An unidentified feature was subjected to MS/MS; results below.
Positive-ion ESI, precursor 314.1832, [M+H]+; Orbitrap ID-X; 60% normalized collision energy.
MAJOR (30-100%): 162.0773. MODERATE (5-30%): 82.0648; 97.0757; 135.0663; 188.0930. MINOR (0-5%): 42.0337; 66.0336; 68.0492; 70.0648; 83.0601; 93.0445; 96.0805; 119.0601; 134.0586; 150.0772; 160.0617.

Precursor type [M+H]+; M(neutral) = 314.1832 - 1.0073 = 313.1759 Da.
Considering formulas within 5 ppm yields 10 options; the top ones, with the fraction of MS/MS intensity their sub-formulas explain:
C14H19N9 -1.3 ppm, 100%
C16H22F3N3 -2.1 ppm, 27%
C13H23N5O4 +2.9 ppm, 41%
C11H25F2N5OS +3.6 ppm, 21%
C11H20FN9O -5.0 ppm, 95%
Assigned: C14H19N9; ppm error -1.3; rings + double bonds 10.
Main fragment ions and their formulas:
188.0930 C9H10N5+, loss of C5H10N4
162.0773 C7H8N5+, loss of C7H12N4
135.0663 C6H7N4+, loss of C8H13N5
134.0586 C6H6N4+, loss of C8H14N5
97.0757 C5H9N2+, loss of C9H11N7
96.0805 C6H10N+, loss of C8H10N8
82.0648 C5H8N+, loss of C9H12N8
66.0336 C4H4N+, loss of C10H16N8
42.0337 C2H4N+, loss of C12H16N8
Fragments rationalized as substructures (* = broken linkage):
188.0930 *C1CN(c2ccc3nnc(C)n3n2)C1
135.0663 *c1ccc2nnc(C)n2n1
134.0586 *c1ccc2nnc(C)n2n1
97.0757 *CN(C)C1CN(*)C1
All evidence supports C14H19N9 with the connectivity Cc1nnc2ccc(N3CC(N(C)CCn4ccnn4)C3)nn12.
